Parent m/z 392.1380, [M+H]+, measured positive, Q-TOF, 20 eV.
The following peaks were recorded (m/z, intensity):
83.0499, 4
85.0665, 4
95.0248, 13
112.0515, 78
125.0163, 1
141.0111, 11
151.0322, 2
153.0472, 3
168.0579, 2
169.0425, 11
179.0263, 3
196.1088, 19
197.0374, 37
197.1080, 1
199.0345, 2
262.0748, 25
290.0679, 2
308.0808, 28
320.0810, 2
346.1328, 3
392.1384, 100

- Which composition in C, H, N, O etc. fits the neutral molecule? C19H22ClN3O4
- What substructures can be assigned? carboxylic acid, amide, benzene ring, pyrazole, aryl chloride
- Best-matching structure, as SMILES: CCC(NC(=O)c1ccn(C2CCOCC2)n1)(C(=O)O)c1ccc(Cl)cc1
- Proposed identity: 2-(4-chlorophenyl)-2-{[1-(oxan-4-yl)-1H-pyrazol-3-yl]formamido}butanoic acid
